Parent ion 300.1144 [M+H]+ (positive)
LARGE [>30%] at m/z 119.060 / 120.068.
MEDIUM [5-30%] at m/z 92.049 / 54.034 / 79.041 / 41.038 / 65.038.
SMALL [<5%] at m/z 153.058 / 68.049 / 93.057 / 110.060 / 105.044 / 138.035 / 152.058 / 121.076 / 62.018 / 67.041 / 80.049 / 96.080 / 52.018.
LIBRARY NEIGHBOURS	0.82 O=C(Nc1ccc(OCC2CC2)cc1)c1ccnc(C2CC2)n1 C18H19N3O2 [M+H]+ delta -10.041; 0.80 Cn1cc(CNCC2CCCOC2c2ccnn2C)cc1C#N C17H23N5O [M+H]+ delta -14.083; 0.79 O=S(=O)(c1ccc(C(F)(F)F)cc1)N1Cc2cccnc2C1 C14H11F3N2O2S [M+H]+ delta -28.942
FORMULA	C16H14FN3O2
SMILES	O=C(c1ccnc(C2CC2)n1)N1CCOc2cccc(F)c21
INSTRUMENT	Orbitrap ID-X
COLLISION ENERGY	60% (normalized)
